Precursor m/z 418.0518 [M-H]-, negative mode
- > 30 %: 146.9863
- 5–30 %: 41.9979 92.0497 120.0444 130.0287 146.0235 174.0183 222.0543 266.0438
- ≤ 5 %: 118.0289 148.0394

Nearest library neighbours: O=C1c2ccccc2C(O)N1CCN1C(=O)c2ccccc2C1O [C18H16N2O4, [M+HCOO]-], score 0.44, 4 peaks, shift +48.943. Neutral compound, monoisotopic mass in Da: 419.0592. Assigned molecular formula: C18H11F6NO4. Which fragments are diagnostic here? 41.9979 = cyanate. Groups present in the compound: lactone, amide, benzene ring, trifluoromethyl. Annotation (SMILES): c12ccc(NC(=O)c3ccc(OC(F)(F)C(F)C(F)(F)F)cc3)cc1COC2=O. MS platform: Orbitrap ID-X. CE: 60% (normalized).
